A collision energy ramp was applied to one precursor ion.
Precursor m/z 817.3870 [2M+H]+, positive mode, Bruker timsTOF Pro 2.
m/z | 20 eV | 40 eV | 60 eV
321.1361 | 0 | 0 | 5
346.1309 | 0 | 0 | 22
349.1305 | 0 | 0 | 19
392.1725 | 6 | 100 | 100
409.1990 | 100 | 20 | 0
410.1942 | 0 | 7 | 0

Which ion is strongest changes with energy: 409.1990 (C21H25N6O3+) at the low end, 392.1725 (C21H22N5O3+) at the high end.
Formula: C21H24N6O3
Smiles: CCNC(=O)c1cccc(NC(=O)CCc2c(C)nc3c(C(N)=O)cnn3c2C)c1
